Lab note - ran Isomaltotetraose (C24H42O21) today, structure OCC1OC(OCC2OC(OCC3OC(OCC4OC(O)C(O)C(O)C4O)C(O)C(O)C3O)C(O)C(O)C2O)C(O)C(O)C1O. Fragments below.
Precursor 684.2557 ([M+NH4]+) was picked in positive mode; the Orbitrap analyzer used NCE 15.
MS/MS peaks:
|Mass|I|annotation|
|:-:|:-:|:-:|
|85.028|154|C4H5O2+|
|97.028|42|C5H5O2+|
|127.038|86|C6H7O3+|
|145.049|342|C6H9O4+|
|163.060|299|C6H11O5+|
|289.093|97||
|325.113|1000|C12H21O10+|
